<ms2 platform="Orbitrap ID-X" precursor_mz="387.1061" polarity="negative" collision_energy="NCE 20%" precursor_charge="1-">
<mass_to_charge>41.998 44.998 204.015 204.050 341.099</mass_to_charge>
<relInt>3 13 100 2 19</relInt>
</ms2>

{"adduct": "[M+HCOO]-", "candidate_formulas": "C12H23O9P (-0.2 ppm), C13H22ClF2N2O2P (+1.0 ppm), C15H22N2O3S2 (+2.1 ppm), C18H13F3N4 (-3.9 ppm); 43 CHNOPSFCl formulas within 5 ppm", "formula": "C15H22N2O3S2", "precursor_ion": "C16H23N2O5S2-", "diagnostic_ions": "41.998 = cyanate", "groups": "alcohol, urea, thioether, benzene ring", "smiles": "C1CSCC(O)(CNC(=O)Nc2ccccc2OCC)CS1"}
